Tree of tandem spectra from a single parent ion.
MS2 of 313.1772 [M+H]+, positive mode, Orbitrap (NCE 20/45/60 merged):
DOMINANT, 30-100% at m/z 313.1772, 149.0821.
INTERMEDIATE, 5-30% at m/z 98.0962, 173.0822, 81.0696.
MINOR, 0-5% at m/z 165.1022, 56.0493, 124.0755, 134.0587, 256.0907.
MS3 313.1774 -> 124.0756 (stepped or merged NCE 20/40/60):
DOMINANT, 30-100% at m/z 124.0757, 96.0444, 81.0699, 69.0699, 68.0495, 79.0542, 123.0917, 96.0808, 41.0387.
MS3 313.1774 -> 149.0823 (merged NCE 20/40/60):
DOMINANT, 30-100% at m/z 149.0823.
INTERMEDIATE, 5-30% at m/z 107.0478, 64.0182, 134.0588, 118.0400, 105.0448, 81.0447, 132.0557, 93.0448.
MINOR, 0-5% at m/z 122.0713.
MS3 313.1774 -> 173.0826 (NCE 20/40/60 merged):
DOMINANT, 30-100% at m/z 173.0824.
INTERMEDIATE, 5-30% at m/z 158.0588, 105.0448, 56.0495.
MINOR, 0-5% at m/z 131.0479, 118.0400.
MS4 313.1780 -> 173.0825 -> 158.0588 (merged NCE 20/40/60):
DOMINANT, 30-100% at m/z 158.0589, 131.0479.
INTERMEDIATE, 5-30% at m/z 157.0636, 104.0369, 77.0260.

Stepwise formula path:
C16H21N6O+ -(C9H11N5)-> C7H10NO+
C16H21N6O+ -(C9H12N2O)-> C7H9N4+
C16H21N6O+ -(C7H12N2O)-> C9H9N4+ -(CH3)-> C8H6N4+
Chemical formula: C16H20N6O
How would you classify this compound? Piperidines / N-acylpiperidines
Which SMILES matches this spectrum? CC1CCN(C(=O)CC#N)CC1N(C)c1ncnc2[nH]ccc12
Which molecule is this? Tofacitinib
